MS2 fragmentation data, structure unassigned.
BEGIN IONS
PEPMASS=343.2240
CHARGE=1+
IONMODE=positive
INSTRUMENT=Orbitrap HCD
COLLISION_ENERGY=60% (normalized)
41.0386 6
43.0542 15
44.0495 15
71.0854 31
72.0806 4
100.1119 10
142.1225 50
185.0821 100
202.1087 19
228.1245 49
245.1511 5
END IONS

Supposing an [M+H]+ ion, M works out to 343.2240 - 1.0073 = 342.2167 Da.
We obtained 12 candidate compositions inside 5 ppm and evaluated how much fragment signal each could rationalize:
C18H26N6O -0.3 ppm, 100%
C14H31FN2O6 +0.3 ppm, 74%
C10H30N8O3S +1.7 ppm, 61%
For C18H26N6O, m/z 202.1087 corresponds to C10H12N5+; C14H31FN2O6 offers no such fragment.
best_formula=C18H26N6O ppm_error=-0.3 rdbe=9
My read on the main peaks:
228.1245 C12H14N5+, loss of C6H13NO
202.1087 C10H12N5+, loss of C8H15NO
185.0821 C10H9N4+, loss of C8H18N2O
142.1225 C8H16NO+, loss of C10H11N5
100.1119 C6H14N+, loss of C12H13N5O
71.0854 C5H11+, loss of C13H16N6O
44.0495 C2H6N+, loss of C16H21N5O
43.0542 C3H7+, loss of C15H20N6O
41.0386 C3H5+, loss of C15H22N6O
These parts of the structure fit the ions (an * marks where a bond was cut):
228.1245 *CCNc1ccc(Nc2cccc(C)n2)nn1
202.1087 *Nc1ccc(Nc2cccc(C)n2)nn1
185.0821 *c1ccc(Nc2cccc(C)n2)nn1
142.1225 *CCNC(=O)C(CC)CC
Verdict: n1nc(NCCNC(=O)C(CC)CC)ccc1Nc1cccc(C)n1 (formula C18H26N6O).
